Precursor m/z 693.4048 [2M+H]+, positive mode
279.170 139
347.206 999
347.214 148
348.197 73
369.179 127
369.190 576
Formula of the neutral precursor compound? C16H25F3N4O. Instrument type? Bruker timsTOF Pro 2. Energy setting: 20 eV. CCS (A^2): 252.5.
